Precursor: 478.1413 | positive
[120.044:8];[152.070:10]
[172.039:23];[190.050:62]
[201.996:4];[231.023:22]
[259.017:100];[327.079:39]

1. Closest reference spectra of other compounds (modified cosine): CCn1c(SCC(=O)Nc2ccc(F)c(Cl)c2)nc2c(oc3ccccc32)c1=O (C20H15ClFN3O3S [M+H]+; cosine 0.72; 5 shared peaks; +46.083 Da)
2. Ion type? [M+H]+
3. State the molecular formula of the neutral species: C25H23N3O5S
4. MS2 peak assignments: 327.079 C17H15N2O3S+; 259.017 C12H7N2O3S+; 231.023 C11H7N2O2S+; 201.996 C10H4NO2S+; 190.050 C10H8NO3+; 172.039 C10H6NO2+; 152.070 C8H10NO2+; 120.044 C7H6NO+
5. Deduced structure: COC(=O)c1ccccc1NC(=O)CSc1nc2c(oc3ccccc32)c(=O)n1C1CCCC1
6. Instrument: Orbitrap ID-X
7. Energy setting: stepped or merged NCE 15/20/60
